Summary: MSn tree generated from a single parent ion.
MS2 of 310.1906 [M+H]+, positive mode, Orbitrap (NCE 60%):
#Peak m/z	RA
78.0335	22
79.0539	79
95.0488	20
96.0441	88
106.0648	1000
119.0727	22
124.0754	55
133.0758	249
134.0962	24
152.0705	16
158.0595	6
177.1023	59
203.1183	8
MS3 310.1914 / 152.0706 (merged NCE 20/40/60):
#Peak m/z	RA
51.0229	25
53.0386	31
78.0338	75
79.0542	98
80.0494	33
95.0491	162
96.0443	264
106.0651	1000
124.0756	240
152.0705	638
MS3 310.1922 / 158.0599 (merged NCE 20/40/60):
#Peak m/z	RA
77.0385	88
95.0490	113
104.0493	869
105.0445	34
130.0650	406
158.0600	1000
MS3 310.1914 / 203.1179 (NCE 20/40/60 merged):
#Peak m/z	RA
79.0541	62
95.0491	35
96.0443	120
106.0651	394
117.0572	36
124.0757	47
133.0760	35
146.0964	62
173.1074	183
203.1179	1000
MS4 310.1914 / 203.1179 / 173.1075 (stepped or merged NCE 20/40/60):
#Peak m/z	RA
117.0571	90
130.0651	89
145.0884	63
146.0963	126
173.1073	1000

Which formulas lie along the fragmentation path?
C19H24N3O+, minus C9H16N2 gives C10H8NO+
C19H24N3O+, minus C7H9N gives C12H15N2O+, minus CH2O gives C11H13N2+
- Proposed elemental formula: C19H23N3O
- Any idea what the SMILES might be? c1ccc(CC)c(C(=O)N2CCN(c3cccc(C)c3)CC2)n1
